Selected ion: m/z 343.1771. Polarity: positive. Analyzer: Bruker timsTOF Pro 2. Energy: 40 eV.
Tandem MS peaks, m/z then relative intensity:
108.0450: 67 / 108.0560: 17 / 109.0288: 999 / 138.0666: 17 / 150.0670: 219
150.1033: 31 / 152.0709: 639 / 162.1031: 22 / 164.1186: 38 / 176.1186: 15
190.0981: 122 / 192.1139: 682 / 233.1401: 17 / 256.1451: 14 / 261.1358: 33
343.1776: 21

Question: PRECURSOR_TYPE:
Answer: [M+H]+
Question: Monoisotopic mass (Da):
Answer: 342.1692
Question: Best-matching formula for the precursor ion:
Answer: C18H23N4O3+
Question: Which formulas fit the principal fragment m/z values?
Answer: 261.1358 C13H17N4O2+; 192.1139 C10H14N3O+; 190.0981 C10H12N3O+; 164.1186 C9H14N3+; 152.0709 C8H10NO2+; 150.0670 C7H8N3O+; 109.0288 C6H5O2+; 108.0450 C6H6NO+
Question: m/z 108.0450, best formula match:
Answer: C6H6NO+
Question: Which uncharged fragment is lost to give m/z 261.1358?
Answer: C5H6O
Question: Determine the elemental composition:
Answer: C18H22N4O3
Question: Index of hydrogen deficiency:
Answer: 10
Question: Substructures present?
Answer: amide; aniline nitrogen; morpholine; pyrrolidine; furan; pyrimidine
Question: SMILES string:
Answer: Cc1ccoc1C(=O)N1CCOC(c2ccnc(N3CCCC3)n2)C1
